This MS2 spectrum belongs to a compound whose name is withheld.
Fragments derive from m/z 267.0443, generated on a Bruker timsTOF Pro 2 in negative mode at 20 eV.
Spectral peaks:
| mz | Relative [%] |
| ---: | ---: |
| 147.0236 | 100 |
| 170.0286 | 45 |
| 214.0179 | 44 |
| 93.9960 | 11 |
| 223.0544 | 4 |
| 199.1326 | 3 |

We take [M-H]-, so the intact neutral weighs 267.0443 + 1.0073 = 268.0516 Da.
38 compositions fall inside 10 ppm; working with C11H12N2O4S (-0.8 ppm; RDBE 7).
Here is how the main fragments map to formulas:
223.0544 C10H11N2O2S-, loss of carbon dioxide (CO2)
214.0179 C8H8NO4S-, loss of C3H3N
170.0286 C7H8NO2S-, loss of C4H3NO2
147.0236 C4H7N2O2S-, loss of C7H4O2
93.9960 CH4NO2S-, loss of C10H7NO2
This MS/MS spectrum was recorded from CN(CCC#N)S(=O)(=O)c1cccc(C(=O)O)c1, which has the formula C11H12N2O4S.
Alternative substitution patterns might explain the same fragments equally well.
